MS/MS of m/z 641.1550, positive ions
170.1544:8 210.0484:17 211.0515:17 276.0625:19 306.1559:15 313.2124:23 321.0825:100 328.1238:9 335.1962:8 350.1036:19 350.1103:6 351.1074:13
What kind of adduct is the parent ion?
[2M+H]+
Calculate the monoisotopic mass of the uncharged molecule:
320.0743
Formula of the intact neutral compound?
C14H13FN4O2S
Annotation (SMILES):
O=C1CCC(C(=O)Nc2nnc(Cc3cccc(F)c3)s2)N1
Instrument:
Bruker timsTOF Pro 2
Collision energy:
40 eV
Collision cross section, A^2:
243.9
